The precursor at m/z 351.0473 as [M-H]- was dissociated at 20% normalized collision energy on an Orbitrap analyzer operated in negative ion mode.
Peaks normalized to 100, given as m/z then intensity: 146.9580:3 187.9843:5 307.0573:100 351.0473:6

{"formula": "C15H16N2O4S2", "rdbe": "9", "groups": "carboxylic acid, aniline nitrogen, sulfonamide, benzene ring, piperazine, thiophene", "smiles": "OC(=O)c1cc(S(=O)(=O)N2CCN(c3ccccc3)CC2)cs1"}
